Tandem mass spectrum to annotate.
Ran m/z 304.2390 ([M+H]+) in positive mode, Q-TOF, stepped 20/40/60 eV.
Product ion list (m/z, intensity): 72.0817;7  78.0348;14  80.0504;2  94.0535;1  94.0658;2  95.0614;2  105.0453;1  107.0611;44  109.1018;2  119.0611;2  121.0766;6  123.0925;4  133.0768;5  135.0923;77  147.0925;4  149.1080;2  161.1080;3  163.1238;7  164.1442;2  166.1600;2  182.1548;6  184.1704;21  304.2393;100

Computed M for [M+H]+: 304.2390 - 1.0073 = 303.2317
At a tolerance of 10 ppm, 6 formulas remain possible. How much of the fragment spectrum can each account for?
C15H30FN3O2 -1.6 ppm, 14%
C18H29N3O +2.2 ppm, 88%
C16H34NO2P -3.3 ppm, 14%
C15H33N3OS -8.9 ppm, 14%
Most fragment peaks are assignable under C18H29N3O, so it is kept (+2.2 ppm, RDBE 6).
Proposed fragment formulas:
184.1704 C11H22NO+, loss of C7H8N2
182.1548 C11H20NO+, loss of C7H10N2
163.1238 C10H15N2+, loss of C8H15NO
135.0923 C8H11N2+, loss of C10H19NO
107.0611 C6H7N2+, loss of C12H23NO
78.0348 C5H4N+, loss of C13H26N2O
72.0817 C4H10N+, loss of C14H20N2O
Bond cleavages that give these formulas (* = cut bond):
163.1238 *CCCN(CC*)c1ccccn1
78.0348 *c1ccccn1
We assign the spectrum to 1-cyclohexyl-2-[4-(pyridin-2-yl)-1,4-diazepan-1-yl]ethan-1-ol, formula C18H29N3O, SMILES OC(CN1CCCN(c2ccccn2)CC1)C1CCCCC1.
Isomers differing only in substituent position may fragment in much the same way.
